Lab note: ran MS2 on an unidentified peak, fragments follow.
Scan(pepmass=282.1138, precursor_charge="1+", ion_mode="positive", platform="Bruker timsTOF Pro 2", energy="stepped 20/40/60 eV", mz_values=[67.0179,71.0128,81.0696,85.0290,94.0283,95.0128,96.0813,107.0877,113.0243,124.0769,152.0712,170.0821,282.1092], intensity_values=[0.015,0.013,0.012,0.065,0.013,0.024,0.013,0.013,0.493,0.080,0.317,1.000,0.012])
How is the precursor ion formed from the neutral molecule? [M+H]+. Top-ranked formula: C14H16FNO4. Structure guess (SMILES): CC(CNC(=O)C1CC1C(=O)O)Oc1ccccc1F.
